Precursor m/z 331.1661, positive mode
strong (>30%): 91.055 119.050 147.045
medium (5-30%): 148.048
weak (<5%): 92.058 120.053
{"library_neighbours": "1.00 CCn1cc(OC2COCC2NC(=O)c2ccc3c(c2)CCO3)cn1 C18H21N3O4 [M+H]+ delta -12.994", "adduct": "[M+H]+", "formula": "C18H22N2O4", "smiles": "CNC(=O)C12CCOCC1CN(C(=O)c1ccc3c(c1)CCO3)C2", "instrument": "Bruker timsTOF Pro 2", "collision_energy": "60 eV", "ccs": "178.6"}
